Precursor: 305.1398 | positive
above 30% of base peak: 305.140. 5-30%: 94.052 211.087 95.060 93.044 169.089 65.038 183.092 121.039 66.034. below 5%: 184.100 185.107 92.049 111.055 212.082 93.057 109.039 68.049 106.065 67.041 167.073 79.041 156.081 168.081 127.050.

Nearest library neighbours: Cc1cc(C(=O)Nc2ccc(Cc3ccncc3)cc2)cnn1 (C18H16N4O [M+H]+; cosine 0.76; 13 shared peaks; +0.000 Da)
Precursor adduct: [M+H]+
What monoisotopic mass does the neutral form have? 304.1324
Formula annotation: C18H16N4O
Label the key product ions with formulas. 211.087 C13H11N2O+, 169.089 C12H11N+, 95.060 C5H7N2+, 94.052 C5H6N2+, 93.044 C5H5N2+
Structure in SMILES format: Cc1nnccc1C(=O)Nc1ccc(Cc2ccncc2)cc1
MS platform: Orbitrap ID-X, MSn scans merged into one pseudo-MS2
Which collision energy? NCE 15/20/40/60 merged
